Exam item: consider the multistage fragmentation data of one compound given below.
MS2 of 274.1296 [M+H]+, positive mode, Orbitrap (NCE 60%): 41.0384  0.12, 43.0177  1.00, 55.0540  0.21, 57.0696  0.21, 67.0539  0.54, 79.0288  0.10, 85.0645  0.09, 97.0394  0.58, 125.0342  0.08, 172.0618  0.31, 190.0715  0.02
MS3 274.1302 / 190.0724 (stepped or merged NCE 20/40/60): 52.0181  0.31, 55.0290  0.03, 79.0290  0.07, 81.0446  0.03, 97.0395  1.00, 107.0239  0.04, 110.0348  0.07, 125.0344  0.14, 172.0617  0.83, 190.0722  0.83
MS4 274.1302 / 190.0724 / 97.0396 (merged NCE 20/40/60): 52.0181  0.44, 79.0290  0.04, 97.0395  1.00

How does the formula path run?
C13H16N5O2+, minus C5H8O gives C8H8N5O+
{"formula": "C13H15N5O2", "smiles": "O=C(Nc1cnn(CC2CCCO2)c1)c1cnccn1"}
